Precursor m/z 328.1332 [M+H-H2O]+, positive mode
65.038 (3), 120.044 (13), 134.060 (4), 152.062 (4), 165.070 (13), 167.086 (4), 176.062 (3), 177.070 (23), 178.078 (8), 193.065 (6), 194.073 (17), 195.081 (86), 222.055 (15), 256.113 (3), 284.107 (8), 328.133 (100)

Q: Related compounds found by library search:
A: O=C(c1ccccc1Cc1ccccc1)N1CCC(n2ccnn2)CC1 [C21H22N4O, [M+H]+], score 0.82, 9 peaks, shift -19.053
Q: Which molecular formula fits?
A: C22H19NO3
Q: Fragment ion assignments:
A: 222.055 C14H8NO2+; 165.070 C13H9+; 120.044 C7H6NO+
Q: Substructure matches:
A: amide, ketone, benzene ring
Q: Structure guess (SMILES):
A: CCOc1ccccc1NC(=O)c1ccccc1C(=O)c1ccccc1
Q: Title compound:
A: 2-benzoyl-N-(2-ethoxyphenyl)benzamide
Q: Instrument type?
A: Orbitrap ID-X
Q: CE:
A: NCE 20/30/60 merged
